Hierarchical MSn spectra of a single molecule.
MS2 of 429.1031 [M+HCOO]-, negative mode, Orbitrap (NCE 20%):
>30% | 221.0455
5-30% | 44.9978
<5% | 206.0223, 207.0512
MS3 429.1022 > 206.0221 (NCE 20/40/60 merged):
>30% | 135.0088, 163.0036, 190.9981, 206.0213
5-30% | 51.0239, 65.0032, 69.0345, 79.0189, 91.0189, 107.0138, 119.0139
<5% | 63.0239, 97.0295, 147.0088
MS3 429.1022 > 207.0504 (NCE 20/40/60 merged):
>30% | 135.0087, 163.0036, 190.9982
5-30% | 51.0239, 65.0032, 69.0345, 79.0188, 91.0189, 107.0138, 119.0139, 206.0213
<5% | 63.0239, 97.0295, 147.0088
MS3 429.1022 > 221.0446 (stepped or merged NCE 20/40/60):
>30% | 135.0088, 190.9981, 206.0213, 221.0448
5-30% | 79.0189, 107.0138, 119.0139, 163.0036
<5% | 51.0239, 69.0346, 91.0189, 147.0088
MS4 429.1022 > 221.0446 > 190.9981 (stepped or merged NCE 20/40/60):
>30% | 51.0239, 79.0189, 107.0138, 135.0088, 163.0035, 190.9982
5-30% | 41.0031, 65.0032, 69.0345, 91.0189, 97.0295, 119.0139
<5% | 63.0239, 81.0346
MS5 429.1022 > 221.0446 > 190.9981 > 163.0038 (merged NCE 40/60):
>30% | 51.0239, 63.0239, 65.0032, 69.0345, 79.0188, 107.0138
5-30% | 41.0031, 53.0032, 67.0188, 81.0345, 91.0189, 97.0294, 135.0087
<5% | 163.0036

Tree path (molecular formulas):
C18H21O12- -(C8H15O7)-> C10H6O5-
C18H21O12- -(C7H12O7)-> C11H9O5- -(C2H6)-> C9H3O5- -(CO)-> C8H3O4-
- Which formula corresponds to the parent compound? C17H20O10
- NPClassifier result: Shikimates and Phenylpropanoids > Coumarins > Simple coumarins
- What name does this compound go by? Calycanthoside
- Propose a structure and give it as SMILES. O1C(CO)C(O)C(O)C(O)C1Oc1c(OC)cc2ccc(=O)oc2c1OC
- Known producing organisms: Eleutherococcus senticosus, Salsola laricifolia, Artemisia minor
